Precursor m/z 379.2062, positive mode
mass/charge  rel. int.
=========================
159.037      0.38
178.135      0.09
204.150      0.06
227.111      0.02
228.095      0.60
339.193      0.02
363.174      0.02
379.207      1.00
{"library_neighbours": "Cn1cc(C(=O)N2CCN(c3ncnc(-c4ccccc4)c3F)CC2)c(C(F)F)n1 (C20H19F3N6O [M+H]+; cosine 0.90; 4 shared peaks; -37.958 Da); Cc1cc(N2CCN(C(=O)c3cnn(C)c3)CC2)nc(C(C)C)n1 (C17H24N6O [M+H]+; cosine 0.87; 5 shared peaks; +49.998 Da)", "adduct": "[M+H]+", "formula": "C18H24F2N6O", "fragments": "228.095 C10H12F2N3O+, 159.037 C6H5F2N2O+", "smiles": "Cc1cc(N2CCN(C(=O)c3cnn(C)c3C(F)F)CC2)nc(C(C)C)n1", "instrument": "Bruker timsTOF Pro 2", "collision_energy": "40 eV", "ccs": "186.0"}
